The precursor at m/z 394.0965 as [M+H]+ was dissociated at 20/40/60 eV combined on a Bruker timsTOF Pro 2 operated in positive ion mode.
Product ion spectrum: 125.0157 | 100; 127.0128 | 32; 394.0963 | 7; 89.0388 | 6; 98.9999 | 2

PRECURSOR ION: C21H17ClN3O3+
FRAGMENTS: 125.0157 C7H6Cl+; 89.0388 C7H5+
DIAGNOSTIC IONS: 125.0157 = chlorobenzyl
FORMULA: C21H16ClN3O3
RDBE: 15
SMILES: Cc1ccc2oc(C(=O)Nc3ccnn3Cc3ccc(Cl)cc3)cc(=O)c2c1
NAME: N-{1-[(4-chlorophenyl)methyl]-1H-pyrazol-5-yl}-6-methyl-4-oxo-4H-chromene-2-carboxamide
